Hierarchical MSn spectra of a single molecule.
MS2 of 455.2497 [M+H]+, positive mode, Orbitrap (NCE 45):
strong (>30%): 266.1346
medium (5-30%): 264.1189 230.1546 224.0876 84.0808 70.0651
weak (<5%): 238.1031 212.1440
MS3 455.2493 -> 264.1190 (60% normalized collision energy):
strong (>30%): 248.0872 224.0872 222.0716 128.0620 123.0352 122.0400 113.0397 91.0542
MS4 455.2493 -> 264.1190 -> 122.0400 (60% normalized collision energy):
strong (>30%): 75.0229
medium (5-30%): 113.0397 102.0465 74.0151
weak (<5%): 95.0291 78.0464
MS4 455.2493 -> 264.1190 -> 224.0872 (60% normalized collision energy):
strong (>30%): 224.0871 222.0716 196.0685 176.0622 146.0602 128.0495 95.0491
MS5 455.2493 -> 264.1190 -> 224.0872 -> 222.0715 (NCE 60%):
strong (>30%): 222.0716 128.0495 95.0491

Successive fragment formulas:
C30H32FN2O+ -(C12H17NO)-> C18H15FN+ -(C3H4)-> C15H11FN+ -(H2)-> C15H9FN+
- Chemical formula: C30H31FN2O
- What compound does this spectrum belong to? Siramesine
- Tentative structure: c1cccc2c1c(CCCCN1CCC3(CC1)OCc1ccccc13)cn2-c1ccc(F)cc1
